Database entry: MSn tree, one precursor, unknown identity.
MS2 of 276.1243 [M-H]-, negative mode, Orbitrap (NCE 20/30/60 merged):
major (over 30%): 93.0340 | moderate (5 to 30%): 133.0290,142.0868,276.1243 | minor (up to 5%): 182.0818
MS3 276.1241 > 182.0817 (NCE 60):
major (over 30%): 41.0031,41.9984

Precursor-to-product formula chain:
C15H18NO4- -(C6H6O)-> C9H12NO3-
{"formula": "C15H19NO4", "smiles": "CC1CCCN(C(=O)COc2ccccc2)C1C(=O)O"}
